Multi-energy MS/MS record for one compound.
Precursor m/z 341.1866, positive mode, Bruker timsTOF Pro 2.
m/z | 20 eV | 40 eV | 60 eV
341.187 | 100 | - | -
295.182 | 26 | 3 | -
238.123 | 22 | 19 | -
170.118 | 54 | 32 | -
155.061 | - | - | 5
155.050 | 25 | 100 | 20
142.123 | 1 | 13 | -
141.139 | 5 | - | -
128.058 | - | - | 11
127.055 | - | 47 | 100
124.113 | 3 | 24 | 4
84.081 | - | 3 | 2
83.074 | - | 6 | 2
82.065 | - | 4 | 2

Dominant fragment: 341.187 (C20H25N2O3+) at low energy, 127.055 (C10H7+) at high energy.
adduct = [M+H]+
fragments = 295.182 C19H23N2O+; 238.123 C16H16NO+; 170.118 C9H16NO2+; 155.050 C11H7O+; 142.123 C8H16NO+; 127.055 C10H7+; 124.113 C8H14N+
formula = C20H24N2O3
smiles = CCC(C(=O)O)N1CCCC(NC(=O)c2ccc3ccccc3c2)C1
